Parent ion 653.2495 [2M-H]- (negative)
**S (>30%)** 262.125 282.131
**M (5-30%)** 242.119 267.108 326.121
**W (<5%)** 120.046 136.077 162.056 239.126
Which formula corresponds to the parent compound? C16H19F2NO4
Annotate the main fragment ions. 326.121 C16H18F2NO4-; 282.131 C15H18F2NO2-; 262.125 C15H17FNO2-
Hydrogen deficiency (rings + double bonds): 7
In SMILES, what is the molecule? COc1ccc(C(NC(=O)C2CCC(F)(F)CC2)C(=O)O)cc1
Instrument: Bruker timsTOF Pro 2
CE: 40 eV
CCS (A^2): 253.0
